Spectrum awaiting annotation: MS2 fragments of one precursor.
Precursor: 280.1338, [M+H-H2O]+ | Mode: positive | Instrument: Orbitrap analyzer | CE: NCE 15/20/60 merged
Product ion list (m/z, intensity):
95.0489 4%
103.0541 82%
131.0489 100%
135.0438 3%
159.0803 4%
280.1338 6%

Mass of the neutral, [M+H-H2O]+ basis: 280.1338 + 17.0033 = 297.1371 Da
Within 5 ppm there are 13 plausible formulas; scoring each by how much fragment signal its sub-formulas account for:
C15H20FNO4 -1.8 ppm, 100%
C18H19NO3 +2.0 ppm, 100%
C8H17F2N7O3 +3.3 ppm, 56%
C8H20FN7O2S -4.2 ppm, 56%
Equal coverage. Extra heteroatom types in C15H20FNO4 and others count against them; C18H19NO3 stands (+2.0 ppm, RDBE 10).
Formulas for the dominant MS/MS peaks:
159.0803 C11H11O+, loss of C7H7NO
131.0489 C9H7O+, loss of C9H11NO
103.0541 C8H7+, loss of C10H11NO2
95.0489 C6H7O+, loss of C12H11NO
Possible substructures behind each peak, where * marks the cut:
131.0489 *C(=O)C=Cc1ccccc1
103.0541 *C=Cc1ccccc1
95.0489 *Oc1ccc(*)cc1
Answer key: (-)-aegeline (C18H19NO3); SMILES COc1ccc(C(O)CNC(=O)C=Cc2ccccc2)cc1
Can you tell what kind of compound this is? Phenylpropanoids and polyketides > Cinnamic acids and derivatives > Cinnamic acid amides
Natural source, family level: Rutaceae
